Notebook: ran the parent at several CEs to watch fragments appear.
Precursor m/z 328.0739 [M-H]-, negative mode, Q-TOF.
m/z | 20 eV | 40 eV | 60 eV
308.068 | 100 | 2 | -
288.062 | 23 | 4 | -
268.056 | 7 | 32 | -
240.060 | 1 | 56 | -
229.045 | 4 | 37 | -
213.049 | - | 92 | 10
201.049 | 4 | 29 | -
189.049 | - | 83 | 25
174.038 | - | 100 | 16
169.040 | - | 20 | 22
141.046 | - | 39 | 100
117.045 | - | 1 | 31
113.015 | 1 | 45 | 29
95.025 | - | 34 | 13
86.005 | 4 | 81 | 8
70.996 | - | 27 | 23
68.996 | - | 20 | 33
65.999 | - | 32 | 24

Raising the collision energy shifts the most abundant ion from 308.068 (C14H12F2N3OS-) to 141.046 (C9H5N2-).
{"fragments": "308.068 C14H12F2N3OS-, 288.062 C14H11FN3OS-, 268.056 C14H10N3OS-, 240.060 C13H10N3S-, 229.045 C12H9N2OS-, 213.049 C12H9N2S-, 201.049 C11H9N2S-, 189.049 C10H9N2S-", "formula": "C14H14F3N3OS", "smiles": "Cc1csc(-c2cccc(NCC(=O)NCC(F)(F)F)c2)n1"}
